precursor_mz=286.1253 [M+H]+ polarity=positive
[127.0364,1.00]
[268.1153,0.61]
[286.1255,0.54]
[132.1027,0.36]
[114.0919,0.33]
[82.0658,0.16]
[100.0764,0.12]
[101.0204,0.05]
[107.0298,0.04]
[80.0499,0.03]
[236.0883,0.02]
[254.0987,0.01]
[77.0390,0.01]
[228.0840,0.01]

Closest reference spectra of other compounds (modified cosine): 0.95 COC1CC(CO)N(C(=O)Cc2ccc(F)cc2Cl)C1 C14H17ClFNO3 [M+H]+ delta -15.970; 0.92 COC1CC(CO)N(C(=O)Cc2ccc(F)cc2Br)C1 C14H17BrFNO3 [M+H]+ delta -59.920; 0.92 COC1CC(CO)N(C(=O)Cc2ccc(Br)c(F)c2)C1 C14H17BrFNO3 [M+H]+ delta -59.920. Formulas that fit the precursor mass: C7H17F2N7OS (-1.1 ppm), C14H17F2NO3 (+1.3 ppm), C12H17ClFN5 (+8.3 ppm); 25 CHNOPSFCl formulas within 10 ppm. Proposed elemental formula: C14H17F2NO3. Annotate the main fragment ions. 268.1153 C14H16F2NO2+; 132.1027 C6H14NO2+; 127.0364 C7H5F2+. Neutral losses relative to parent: H2O (water) to 268.1153. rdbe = 6. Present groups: amide; alcohol; methoxy; benzene ring; pyrrolidine; aryl fluoride. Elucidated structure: COC1CC(CO)N(C(=O)Cc2c(F)cccc2F)C1. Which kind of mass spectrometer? Bruker timsTOF Pro 2. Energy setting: stepped 20/40/60 eV. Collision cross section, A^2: 158.2.
